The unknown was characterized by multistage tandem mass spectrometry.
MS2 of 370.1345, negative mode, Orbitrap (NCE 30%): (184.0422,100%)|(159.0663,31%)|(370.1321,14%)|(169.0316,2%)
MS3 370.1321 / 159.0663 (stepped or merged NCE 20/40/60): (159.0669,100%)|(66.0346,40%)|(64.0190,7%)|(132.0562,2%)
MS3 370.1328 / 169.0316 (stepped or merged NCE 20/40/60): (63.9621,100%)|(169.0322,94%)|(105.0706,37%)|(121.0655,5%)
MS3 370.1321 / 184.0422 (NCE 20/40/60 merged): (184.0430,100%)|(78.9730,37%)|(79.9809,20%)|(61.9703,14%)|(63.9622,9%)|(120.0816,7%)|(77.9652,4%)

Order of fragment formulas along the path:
C18H20N5O2S-, minus C12H12NO gives C6H8N4OS-
Adduct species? [M-H]-
Neutral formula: C18H21N5O2S
Structure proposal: Cc1ccc(C)c(S(=O)(=O)NCCNc2ccc(-n3cccc3)nn2)c1
